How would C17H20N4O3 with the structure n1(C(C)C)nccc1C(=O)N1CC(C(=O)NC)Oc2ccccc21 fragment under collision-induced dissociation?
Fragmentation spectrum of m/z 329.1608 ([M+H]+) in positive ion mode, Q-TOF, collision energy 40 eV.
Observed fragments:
95.025 100
106.066 2
108.045 7
134.061 28
137.072 3
193.098 28
CCS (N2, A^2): 172.4
